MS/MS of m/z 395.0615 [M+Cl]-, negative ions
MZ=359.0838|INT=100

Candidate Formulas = C14H19ClFN4O2P (+0.8 ppm), C12H20Cl2F2N4O2 (-2.9 ppm), C15H21ClN2O4S (+2.9 ppm); 65 CHNOPSFCl formulas within 5 ppm
Formula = C15H21ClN2O4S
Fragments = 359.0838 C15H20ClN2O4S-
Smiles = c1cc(Cl)ccc1S(=O)(=O)NC(C)C(=O)NCC1(O)CCCC1
Instrument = Orbitrap ID-X
Collision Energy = 15% (normalized)
